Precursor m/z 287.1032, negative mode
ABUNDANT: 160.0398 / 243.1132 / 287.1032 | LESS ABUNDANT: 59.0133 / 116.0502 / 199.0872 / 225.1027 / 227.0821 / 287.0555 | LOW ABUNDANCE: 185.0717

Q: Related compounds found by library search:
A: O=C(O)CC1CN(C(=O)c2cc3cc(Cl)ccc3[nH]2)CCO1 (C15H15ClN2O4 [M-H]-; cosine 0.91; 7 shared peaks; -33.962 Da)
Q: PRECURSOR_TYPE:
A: [M-H]-
Q: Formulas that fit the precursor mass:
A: C13H18F2N2OS (-1.1 ppm), C15H16N2O4 (-1.8 ppm), C15H22ClFS (-3.5 ppm), C15H19ClF2O (+4.3 ppm), C8H22ClN4O3P (-4.6 ppm); 16 CHNOPSFCl formulas within 5 ppm
Q: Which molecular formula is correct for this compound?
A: C15H16N2O4
Q: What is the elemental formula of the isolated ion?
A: C15H15N2O4-
Q: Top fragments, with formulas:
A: 243.1132 C14H15N2O2-, 227.0821 C13H11N2O2-, 225.1027 C14H13N2O-
Q: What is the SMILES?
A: O=C(O)CC1CN(C(=O)c2cc3ccccc3[nH]2)CCO1
Q: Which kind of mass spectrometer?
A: Orbitrap ID-X
Q: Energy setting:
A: NCE 20
